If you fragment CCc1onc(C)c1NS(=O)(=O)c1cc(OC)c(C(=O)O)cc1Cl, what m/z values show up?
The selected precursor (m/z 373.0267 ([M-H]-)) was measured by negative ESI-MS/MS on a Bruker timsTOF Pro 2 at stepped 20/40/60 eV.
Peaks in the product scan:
#peak_mz,abundance,Annotation
75.0247,11,
105.0349,39,C7H5O-
125.9869,2,
126.9949,2,C6H4ClO-
135.0086,25,C7H3O3-
149.0245,24,C8H5O3-
185.0012,100,C8H6ClO3-
190.9573,5,C6H4ClO3S-
200.9960,8,
204.9734,7,C7H6ClO3S-
248.9634,100,C8H6ClO5S-
329.0377,8,C13H14ClN2O4S-
373.0284,29,C14H14ClN2O6S-
CCS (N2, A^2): 174.6
